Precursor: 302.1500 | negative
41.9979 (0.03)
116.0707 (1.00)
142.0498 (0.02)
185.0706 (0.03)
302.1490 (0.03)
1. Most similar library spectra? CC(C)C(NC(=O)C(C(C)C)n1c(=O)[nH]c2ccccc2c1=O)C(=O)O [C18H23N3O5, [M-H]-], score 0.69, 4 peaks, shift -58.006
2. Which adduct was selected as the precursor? [M-H]-
3. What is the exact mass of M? 303.1583
4. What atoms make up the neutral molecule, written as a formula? C16H21N3O3
5. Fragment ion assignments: 116.0707 C5H10NO2-
6. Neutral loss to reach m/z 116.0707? C11H10N2O
7. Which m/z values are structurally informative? 41.9979 = cyanate
8. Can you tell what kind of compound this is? Organic acids and derivatives > Carboxylic acids and derivatives
9. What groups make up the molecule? carboxylic acid; urea; benzene ring; indole
10. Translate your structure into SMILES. CC(C)C(NC(=O)NCCc1c[nH]c2ccccc12)C(=O)O
11. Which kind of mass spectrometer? Orbitrap ID-X
12. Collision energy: merged NCE 15/20/60
